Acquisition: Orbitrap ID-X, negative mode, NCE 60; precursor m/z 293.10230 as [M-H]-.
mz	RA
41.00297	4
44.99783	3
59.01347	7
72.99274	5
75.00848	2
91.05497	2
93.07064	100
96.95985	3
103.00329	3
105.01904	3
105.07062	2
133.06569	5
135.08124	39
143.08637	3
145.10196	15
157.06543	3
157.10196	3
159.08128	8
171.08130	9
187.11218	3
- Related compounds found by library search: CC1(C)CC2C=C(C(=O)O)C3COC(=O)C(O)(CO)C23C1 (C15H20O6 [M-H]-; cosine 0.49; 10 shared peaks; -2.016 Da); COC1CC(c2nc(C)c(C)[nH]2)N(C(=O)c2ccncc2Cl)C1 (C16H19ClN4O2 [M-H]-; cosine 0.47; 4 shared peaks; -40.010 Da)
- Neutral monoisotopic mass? 294.1103
- Formula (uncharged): C15H18O6
- Which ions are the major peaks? 171.08130 C12H11O-, 159.08128 C11H11O-, 145.10196 C11H13-, 135.08124 C9H11O-, 93.07064 C7H9-
- Which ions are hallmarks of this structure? 59.01347 = acetate or sugar cross-ring ion
- How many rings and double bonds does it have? 7
- What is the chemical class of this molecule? Terpene lactones
- Give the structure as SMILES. CC1=CC23C(COC(=O)C2(O)CO)C(C(=O)O)=CC3C1C
- Annotated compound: Pentalenolactone O
